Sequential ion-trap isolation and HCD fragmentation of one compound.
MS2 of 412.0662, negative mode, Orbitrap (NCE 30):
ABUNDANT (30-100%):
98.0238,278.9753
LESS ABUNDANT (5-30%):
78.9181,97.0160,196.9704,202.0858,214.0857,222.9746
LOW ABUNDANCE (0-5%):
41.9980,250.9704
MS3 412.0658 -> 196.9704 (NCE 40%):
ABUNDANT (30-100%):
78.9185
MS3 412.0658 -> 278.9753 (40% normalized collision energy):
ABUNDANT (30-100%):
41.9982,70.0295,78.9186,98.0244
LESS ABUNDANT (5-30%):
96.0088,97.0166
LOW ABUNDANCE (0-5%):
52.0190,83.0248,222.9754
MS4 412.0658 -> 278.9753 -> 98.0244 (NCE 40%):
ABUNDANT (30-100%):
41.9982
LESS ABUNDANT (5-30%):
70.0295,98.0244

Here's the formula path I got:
C20H19BrN3O2- -(C13H13NO2)-> C7H6BrN2-
C20H19BrN3O2- -(C9H11N)-> C11H8BrN2O2- -(C7H4BrN)-> C4H4NO2-
ADDUCT	[M-H]-
FORMULA	C20H20BrN3O2
SMILES	Cc1ccc(N2CC(C(=O)NN=Cc3ccc(Br)cc3)CC2=O)c(C)c1
